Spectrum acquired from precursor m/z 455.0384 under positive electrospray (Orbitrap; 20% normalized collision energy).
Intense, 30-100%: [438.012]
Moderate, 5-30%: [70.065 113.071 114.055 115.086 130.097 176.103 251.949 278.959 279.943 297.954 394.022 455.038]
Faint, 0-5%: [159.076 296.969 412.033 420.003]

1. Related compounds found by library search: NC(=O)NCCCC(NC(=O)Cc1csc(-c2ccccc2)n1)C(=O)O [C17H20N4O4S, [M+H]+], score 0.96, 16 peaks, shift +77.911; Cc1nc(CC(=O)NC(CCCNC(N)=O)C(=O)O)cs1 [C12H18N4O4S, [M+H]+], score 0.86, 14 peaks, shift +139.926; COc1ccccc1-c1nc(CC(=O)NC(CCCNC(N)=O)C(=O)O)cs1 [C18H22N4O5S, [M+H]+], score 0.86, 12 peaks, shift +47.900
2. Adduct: [M+H]+
3. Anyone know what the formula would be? C17H19BrN4O4S
4. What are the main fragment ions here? 438.012 C17H17BrN3O4S+; 394.022 C16H17BrN3O2S+; 279.943 C11H7BrNOS+; 278.959 C11H8BrN2S+; 176.103 C6H14N3O3+; 115.086 C5H11N2O+; 113.071 C5H9N2O+; 70.065 C4H8N+
5. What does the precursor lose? H3N (ammonia) to 438.012
6. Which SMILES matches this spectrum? NC(=O)NCCCC(NC(=O)Cc1csc(-c2cccc(Br)c2)n1)C(=O)O
